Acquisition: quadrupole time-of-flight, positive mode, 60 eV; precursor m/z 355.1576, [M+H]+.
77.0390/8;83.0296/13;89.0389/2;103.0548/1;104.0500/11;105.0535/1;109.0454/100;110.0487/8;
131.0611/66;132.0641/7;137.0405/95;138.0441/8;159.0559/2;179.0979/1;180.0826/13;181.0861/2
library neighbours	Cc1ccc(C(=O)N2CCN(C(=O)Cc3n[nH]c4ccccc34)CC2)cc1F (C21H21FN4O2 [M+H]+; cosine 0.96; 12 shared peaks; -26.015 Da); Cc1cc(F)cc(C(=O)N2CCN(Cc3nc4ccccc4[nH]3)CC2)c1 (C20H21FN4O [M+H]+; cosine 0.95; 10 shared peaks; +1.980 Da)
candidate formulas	C14H22F4N4S (+0.5 ppm), C20H23N2O2P (+1.7 ppm), C19H19FN4O2 (+3.2 ppm), C13H24ClFN4O4 (+9.4 ppm); 64 CHNOPSFCl formulas within 10 ppm
formula	C19H19FN4O2
diagnostic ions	109.0454 = fluorobenzyl; 77.0390 = phenyl
groups	amide, benzene ring, pyrazole, aryl fluoride
smiles	Cc1ccc(C(=O)NCCNC(=O)Cc2n[nH]c3ccccc23)cc1F
